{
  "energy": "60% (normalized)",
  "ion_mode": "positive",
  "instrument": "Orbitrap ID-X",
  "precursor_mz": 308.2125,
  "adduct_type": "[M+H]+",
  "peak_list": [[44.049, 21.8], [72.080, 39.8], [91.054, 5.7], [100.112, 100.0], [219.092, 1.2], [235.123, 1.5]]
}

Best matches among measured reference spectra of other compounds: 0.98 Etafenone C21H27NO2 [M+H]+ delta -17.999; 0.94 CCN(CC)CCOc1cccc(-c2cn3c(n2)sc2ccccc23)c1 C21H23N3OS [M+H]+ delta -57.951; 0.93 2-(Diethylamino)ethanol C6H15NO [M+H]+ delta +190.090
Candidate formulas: C20H25N3 (+1.2 ppm), C10H23F2N9 (+2.5 ppm), C19H30ClN (-4.7 ppm); 5 CHNOPSFCl formulas within 5 ppm
What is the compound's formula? C20H25N3
What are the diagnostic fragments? 91.054 = benzyl/tropylium
Known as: RL4C6UA9R2
Proposed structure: c1ccccc1Cc1nc2ccccc2n1CCN(CC)CC
